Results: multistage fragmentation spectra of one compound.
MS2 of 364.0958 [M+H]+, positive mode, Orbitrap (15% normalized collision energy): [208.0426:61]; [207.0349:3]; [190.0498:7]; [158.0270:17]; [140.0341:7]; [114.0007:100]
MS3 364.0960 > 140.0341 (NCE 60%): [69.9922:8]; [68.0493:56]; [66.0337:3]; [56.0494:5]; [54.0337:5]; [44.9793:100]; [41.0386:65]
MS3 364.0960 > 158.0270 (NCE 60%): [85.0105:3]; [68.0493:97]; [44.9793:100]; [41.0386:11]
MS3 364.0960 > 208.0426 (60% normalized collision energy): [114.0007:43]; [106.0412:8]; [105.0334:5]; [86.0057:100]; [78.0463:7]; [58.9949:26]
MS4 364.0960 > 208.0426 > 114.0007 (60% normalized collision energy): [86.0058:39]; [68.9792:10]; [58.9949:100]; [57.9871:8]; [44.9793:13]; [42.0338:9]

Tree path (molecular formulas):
C16H18N3O5S+ -(C10H12N2O2S)-> C6H6NO3+
C16H18N3O5S+ -(C10H10N2O3)-> C6H8NO2S+
C16H18N3O5S+ -(C6H8N2O3)-> C10H10NO2S+ -(C6H6O)-> C4H4NOS+
1. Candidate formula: C16H17N3O5S
2. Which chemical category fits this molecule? Lactams / Beta lactams
3. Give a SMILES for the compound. CC1=C(C(=O)O)N2C(=O)C(NC(=O)C(N)c3ccc(O)cc3)C2SC1
4. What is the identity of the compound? cefadroxil
